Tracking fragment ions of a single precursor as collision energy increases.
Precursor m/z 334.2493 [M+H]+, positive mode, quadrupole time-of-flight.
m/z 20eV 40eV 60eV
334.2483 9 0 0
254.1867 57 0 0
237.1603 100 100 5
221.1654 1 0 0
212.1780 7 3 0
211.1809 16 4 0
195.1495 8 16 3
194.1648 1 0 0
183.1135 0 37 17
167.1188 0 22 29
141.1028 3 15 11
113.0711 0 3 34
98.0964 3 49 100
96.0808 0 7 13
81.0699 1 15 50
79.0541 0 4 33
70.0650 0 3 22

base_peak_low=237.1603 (C13H21N2O2+); base_peak_high=98.0964 (C6H12N+)
What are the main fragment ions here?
254.1867 C13H24N3O2+; 237.1603 C13H21N2O2+; 211.1809 C12H23N2O+; 195.1495 C11H19N2O+; 183.1135 C9H15N2O2+; 167.1188 C9H15N2O+; 141.1028 C7H13N2O+; 113.0711 C5H9N2O+
Molecular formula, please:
C19H31N3O2
In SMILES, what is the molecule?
CC(=O)N(C1CCC1)C1CCCN(C(=O)NC2C=CCCC2)CC1
Name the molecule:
4-(N-cyclobutylacetamido)-N-(cyclohex-2-en-1-yl)azepane-1-carboxamide
